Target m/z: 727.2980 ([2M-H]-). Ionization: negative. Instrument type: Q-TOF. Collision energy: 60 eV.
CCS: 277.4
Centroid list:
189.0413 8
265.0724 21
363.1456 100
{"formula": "C20H20N4O3", "smiles": "O=C(c1cnc2[nH]c(=O)[nH]c2c1)N1CC2(CCOCC2)C1c1ccccc1"}
